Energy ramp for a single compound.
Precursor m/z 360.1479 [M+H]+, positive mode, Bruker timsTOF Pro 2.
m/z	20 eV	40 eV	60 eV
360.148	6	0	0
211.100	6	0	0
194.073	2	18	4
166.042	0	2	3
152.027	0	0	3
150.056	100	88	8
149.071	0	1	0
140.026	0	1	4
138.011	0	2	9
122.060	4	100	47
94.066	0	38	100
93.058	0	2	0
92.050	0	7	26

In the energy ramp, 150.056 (C8H8NO2+) starts as the base peak and 94.066 (C6H8N+) ends as it.
Annotated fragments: 194.073 C11H13ClN+, 150.056 C8H8NO2+, 122.060 C7H8NO+, 94.066 C6H8N+, 92.050 C6H6N+. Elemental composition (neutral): C19H22ClN3O2. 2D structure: Cc1ccn(CC(=O)NC2CCCN(c3ccccc3Cl)C2)c(=O)c1.
